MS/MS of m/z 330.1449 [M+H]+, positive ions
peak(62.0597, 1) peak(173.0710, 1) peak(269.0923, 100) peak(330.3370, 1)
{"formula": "C17H19N3O4", "fragments": "269.0923 C15H13N2O3+", "rdbe": "10", "smiles": "CON(C)C(=O)c1ccccc1NC(=O)c1noc2c1CCCC2", "instrument": "Orbitrap ID-X", "collision_energy": "NCE 20"}
